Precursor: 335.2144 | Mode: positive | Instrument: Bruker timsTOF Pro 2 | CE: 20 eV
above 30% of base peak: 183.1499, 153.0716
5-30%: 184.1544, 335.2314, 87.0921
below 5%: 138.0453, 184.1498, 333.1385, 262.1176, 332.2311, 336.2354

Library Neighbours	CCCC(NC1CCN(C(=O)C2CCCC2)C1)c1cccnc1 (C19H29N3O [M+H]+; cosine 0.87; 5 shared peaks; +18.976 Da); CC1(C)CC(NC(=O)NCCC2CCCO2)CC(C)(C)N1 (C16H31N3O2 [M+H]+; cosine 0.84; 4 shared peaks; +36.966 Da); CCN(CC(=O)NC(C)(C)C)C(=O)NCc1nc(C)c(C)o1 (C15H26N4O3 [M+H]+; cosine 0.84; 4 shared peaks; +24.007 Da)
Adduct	[M+H]+
Formula	C19H27FN2O2
Fragments	183.1499 C10H19N2O+, 153.0716 C9H10FO+, 87.0921 C4H11N2+
Smiles	COc1cc(C(C)NC2CCN(C(=O)C3CCCC3)C2)ccc1F
